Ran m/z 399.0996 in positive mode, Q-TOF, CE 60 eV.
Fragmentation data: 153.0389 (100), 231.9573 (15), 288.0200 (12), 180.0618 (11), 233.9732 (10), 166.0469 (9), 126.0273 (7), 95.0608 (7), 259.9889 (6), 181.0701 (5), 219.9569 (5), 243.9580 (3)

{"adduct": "[M+H]+", "formula": "C17H21BrF2N4", "smiles": "Cn1nccc1CNCc1c(Br)cc(F)c(F)c1N1CCCCC1", "name": "{[6-bromo-3,4-difluoro-2-(piperidin-1-yl)phenyl]methyl}[(1-methyl-1H-pyrazol-5-yl)methyl]amine"}
